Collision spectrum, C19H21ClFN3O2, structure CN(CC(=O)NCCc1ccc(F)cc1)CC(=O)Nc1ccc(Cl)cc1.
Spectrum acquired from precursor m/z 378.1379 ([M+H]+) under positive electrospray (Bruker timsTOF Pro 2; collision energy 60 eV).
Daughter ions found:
77.039 5 C6H5+
103.055 24 C8H7+
105.057 3 C7H7N+
123.061 100 C8H8F+
140.027 40
152.088 10 C9H11FN+
173.060 2
Ion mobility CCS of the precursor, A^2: 190.3
